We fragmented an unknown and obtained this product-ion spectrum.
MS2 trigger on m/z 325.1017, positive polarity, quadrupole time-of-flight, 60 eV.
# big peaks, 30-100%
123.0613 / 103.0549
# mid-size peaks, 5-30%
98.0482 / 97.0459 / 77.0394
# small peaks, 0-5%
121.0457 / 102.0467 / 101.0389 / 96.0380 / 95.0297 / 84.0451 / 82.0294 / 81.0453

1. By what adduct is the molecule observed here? [M+H]+
2. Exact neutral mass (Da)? 324.0944
3. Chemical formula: C15H17FN2O3S
4. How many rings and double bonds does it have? 8
5. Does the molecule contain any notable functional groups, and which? amide, benzene ring, aryl fluoride
6. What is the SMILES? Cc1cc(NC(=O)C(C)S(=O)Cc2ccc(C)c(F)c2)on1
7. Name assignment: 2-[(3-fluoro-4-methylphenyl)methanesulfinyl]-N-(3-methyl-1,2-oxazol-5-yl)propanamide
